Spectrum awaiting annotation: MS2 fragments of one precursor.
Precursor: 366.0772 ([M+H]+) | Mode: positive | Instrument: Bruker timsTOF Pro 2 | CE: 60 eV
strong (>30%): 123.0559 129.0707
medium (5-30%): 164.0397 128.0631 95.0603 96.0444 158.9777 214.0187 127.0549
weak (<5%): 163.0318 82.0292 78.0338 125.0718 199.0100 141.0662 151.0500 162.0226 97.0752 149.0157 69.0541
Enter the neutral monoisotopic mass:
365.0698
Assign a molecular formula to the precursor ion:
C17H18Cl2N3O2+
Which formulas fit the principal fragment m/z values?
164.0397 C10H9Cl+; 129.0707 C10H9+; 123.0559 C6H7N2O+
Precursor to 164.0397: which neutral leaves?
C7H9ClN3O2
Assigned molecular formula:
C17H17Cl2N3O2
Which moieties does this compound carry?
amide; benzene ring; aryl chloride
Q: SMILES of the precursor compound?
Cc1nc(C(=O)N2CCc3cc(Cl)c(Cl)cc3C2C)c(=O)[nH]c1C
